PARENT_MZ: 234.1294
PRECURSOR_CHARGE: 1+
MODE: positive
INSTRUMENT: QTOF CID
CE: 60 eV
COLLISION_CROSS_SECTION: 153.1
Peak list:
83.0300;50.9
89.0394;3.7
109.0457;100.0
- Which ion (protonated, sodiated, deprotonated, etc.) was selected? [M+H-NH3]+
- Give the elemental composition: C14H19FN2O
- Substructure-indicative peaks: 109.0457 = fluorobenzyl
- Compute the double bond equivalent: 6
- Resolved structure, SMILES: NC1CCCC(C(=O)NCc2cccc(F)c2)C1
